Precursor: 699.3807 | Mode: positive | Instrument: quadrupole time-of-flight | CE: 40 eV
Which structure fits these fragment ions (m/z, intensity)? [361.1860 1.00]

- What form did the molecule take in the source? [2M+Na]+
- Chemical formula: C16H26N4O4
